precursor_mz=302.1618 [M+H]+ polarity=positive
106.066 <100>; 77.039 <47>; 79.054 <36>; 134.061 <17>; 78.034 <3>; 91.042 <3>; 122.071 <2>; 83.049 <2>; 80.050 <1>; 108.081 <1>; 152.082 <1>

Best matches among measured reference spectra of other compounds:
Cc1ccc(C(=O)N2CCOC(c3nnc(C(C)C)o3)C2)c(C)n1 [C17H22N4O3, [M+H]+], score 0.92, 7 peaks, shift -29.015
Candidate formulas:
C15H19N5O2 (+2.2 ppm), C8H24FN7S2 (+8.8 ppm), C10H17F2N9 (-9.9 ppm); 22 CHNOPSFCl formulas within 10 ppm
Provide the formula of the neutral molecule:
C15H19N5O2
Main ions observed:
134.061 C8H8NO+, 106.066 C7H8N+, 77.039 C6H5+
Which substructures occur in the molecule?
amide; pyridine
Output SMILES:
Cc1ccc(C(=O)NCC2CCOC2c2ncn[nH]2)c(C)n1
Instrument:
Bruker timsTOF Pro 2
CE:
60 eV
CCS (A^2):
174.1
